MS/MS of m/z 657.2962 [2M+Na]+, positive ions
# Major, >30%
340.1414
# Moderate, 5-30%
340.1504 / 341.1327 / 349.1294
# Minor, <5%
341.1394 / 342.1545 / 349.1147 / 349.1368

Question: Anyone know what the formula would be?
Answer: C17H20FN3O2
Question: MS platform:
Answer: Bruker timsTOF Pro 2
Question: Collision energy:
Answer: 20 eV
Question: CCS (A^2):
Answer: 259.7
